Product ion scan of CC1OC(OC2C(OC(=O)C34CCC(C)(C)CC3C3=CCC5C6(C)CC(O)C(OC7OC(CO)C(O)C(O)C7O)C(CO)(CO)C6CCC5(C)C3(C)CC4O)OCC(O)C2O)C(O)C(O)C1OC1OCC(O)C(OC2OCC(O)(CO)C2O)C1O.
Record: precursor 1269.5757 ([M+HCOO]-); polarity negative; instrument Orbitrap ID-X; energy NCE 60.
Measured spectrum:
{71.0132, 98} "C3H3O2-", {85.0288, 100} "C4H5O2-", {89.0238, 52} "C3H5O3-", {101.0237, 51} "C4H5O3-", {113.0238, 86} "C5H5O3-", {115.0394, 37} "C5H7O3-", {131.0342, 52} "C5H7O4-", {143.0342, 47} "C6H7O4-".
